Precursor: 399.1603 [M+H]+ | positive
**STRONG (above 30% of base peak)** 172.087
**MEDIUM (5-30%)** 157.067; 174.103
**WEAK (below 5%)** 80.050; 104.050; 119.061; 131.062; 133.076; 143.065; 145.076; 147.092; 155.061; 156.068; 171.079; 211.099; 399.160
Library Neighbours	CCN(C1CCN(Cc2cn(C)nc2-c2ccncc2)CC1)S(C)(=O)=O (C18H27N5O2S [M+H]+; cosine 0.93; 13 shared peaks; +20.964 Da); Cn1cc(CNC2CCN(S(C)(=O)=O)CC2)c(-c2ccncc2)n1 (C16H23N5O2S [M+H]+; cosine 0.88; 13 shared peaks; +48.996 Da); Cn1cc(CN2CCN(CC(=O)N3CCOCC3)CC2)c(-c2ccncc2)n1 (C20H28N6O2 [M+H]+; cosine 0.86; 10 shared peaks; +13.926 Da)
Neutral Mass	398.1525
Formula	C19H22N6O2S
Rdbe	12
Smiles	Cn1cc(CN2CCN(S(=O)(=O)c3cccnc3)CC2)c(-c2ccncc2)n1
Instrument	Bruker timsTOF Pro 2
Collision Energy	40 eV
Ccs	189.7
